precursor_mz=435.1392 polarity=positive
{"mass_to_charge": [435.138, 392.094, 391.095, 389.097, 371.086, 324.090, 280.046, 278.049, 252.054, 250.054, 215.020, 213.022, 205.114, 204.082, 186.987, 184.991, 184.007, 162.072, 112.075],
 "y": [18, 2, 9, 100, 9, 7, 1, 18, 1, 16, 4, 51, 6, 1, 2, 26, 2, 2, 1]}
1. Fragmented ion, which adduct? [M+H]+
2. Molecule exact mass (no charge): 434.1312
3. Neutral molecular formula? C21H23FN2O5S
4. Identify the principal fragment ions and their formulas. 389.097 C19H18FN2O4S+, 371.086 C19H16FN2O3S+, 324.090 C15H18NO5S+, 278.049 C13H12NO4S+, 250.054 C12H12NO3S+
5. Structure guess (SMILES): N1(S(=O)(=O)c2ccccc2C(=O)OCC)CCC(C(=O)Nc2ccc(F)cc2)CC1
6. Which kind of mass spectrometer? Bruker timsTOF Pro 2
7. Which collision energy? 20 eV
8. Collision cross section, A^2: 205.4
